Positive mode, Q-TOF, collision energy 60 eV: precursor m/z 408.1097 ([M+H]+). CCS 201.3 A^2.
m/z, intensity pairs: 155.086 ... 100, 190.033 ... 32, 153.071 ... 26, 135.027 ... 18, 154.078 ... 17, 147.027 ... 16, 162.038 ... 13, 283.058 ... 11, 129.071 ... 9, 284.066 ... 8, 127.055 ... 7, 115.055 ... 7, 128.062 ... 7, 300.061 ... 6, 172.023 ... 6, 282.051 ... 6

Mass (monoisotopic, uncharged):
407.1014
Peak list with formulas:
190.033 C10H8NOS+; 162.038 C9H8NS+; 155.086 C12H11+; 154.078 C12H10+; 153.071 C12H9+; 147.027 C9H7S+; 135.027 C8H7S+; 129.071 C10H9+
Peak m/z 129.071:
C10H9+
Chemical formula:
C23H21NO2S2
How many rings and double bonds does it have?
14
Structural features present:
amide; benzene ring; thiophene
Suggested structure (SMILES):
CC(NC(=O)c1sc2ccccc2c1CS(C)=O)c1ccc2ccccc2c1
